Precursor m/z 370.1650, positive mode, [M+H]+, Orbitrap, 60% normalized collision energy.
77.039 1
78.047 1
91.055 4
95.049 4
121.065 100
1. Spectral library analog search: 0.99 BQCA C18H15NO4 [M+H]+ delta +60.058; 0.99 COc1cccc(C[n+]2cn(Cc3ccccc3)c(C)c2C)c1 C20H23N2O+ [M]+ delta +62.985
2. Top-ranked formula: C21H23NO5
3. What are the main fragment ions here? 121.065 C8H9O+, 95.049 C6H7O+, 91.055 C7H7+
4. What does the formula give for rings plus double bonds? 11
5. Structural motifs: carboxylic acid; methoxy; tertiary amine; benzene ring; pyrrolidine
6. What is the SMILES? COc1ccc(CN2CC3c4ccc(OC)cc4OCC3(C(=O)O)C2)cc1
